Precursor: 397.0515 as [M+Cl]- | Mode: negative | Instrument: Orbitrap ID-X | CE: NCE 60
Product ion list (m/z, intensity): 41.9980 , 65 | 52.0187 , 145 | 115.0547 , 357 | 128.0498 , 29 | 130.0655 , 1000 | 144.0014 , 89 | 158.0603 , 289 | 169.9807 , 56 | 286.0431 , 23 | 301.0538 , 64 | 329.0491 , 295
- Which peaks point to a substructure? 41.9980 = cyanate
- Formula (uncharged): C18H16ClFN2O3
- How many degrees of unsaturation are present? 11
- Which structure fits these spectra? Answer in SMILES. COC(=O)N1CCc2ccccc2C1C(=O)Nc1ccc(F)c(Cl)c1
